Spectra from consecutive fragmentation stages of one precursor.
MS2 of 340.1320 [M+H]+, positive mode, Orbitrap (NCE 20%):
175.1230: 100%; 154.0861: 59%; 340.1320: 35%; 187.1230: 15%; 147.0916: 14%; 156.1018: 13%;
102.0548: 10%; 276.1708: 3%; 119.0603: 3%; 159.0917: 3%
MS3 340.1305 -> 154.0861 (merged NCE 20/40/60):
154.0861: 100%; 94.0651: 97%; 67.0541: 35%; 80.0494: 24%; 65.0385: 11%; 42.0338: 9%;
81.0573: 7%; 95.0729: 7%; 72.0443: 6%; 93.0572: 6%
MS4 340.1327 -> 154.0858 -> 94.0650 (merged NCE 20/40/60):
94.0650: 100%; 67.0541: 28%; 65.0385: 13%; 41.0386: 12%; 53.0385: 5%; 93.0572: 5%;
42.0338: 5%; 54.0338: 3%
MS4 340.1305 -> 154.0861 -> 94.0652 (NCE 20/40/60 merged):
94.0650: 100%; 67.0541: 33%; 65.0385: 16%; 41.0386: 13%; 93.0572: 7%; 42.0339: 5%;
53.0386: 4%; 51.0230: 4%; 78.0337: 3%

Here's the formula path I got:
C15H22N3O4S+ -(C7H10N2O2S)-> C8H12NO2+ -(C2H4O2)-> C6H8N+
C15H22N3O4S+ -(C7H10N2O2S)-> C8H12NO2+ -(C2H4O2)-> C6H8N+
1. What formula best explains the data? C15H21N3O4S
2. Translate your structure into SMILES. COC(=O)CN1CCC(N2c3ccccc3N(C)S2(=O)=O)CC1
